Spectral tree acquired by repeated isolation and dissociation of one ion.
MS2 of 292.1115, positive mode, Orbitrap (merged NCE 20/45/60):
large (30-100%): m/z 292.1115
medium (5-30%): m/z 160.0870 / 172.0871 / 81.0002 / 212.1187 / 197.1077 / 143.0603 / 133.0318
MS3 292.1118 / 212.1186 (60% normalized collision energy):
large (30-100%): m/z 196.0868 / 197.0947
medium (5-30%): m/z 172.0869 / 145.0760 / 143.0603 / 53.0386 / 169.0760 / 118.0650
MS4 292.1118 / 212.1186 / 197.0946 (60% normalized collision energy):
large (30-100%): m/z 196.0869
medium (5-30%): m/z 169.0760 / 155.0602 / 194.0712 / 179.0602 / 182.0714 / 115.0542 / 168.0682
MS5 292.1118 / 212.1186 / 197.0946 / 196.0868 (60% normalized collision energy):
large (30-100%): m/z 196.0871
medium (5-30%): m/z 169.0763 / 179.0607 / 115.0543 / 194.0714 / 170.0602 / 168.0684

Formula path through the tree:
C14H18N3O2S+, minus CH4O2S gives C13H14N3+, minus CH3 gives C12H11N3+, minus H gives C12H10N3+
ADDUCT: [M+H]+
FORMULA: C14H17N3O2S
SMILES: Cc1ccc2ncnc(NCC3(S(C)(=O)=O)CC3)c2c1
